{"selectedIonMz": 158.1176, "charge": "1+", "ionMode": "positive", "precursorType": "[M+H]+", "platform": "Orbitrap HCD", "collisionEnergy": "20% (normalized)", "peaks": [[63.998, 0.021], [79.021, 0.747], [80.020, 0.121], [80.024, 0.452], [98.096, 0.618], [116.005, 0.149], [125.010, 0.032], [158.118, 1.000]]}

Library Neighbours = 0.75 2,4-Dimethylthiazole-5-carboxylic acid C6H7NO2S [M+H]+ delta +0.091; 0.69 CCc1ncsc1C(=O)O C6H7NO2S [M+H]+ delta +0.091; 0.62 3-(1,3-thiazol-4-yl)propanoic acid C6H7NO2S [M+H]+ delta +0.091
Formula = C8H15NO2
Precursor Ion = C8H16NO2+
Smiles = CN1CCCCC1CC(=O)O
